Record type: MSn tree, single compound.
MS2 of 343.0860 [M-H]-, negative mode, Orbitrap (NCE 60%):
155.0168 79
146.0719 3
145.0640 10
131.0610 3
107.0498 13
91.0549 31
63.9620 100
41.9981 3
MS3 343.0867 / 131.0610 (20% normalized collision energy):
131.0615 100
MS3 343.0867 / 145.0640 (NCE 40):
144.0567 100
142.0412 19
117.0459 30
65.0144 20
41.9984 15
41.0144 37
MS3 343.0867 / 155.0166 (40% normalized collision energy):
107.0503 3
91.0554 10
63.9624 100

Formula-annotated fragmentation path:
C16H15N4O3S-, minus C8H8NO3S gives C8H7N3-
C16H15N4O3S-, minus C9H8N4O gives C7H7O2S-
Question: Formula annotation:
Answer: C16H16N4O3S
Question: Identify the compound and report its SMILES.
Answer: Cc1ccc(S(=O)(=O)Nc2cccc(-n3cn[nH]c3=O)c2C)cc1
